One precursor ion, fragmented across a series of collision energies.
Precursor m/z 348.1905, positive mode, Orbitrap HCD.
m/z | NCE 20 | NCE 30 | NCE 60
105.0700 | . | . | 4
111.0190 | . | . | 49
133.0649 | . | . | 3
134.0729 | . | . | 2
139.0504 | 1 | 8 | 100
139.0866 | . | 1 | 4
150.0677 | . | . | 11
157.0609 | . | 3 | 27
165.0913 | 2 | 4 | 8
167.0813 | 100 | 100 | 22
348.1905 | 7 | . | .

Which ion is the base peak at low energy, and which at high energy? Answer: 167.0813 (C8H11N2O2+) and 139.0504 (C6H7N2O2+), respectively.
adduct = [M+H]+
fragments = 167.0813 C8H11N2O2+; 150.0677 C9H10O2+; 139.0504 C6H7N2O2+
formula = C18H25N3O4
smiles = CCOc1nn(CC)cc1C(=O)NCCc1ccc(OC)c(OC)c1
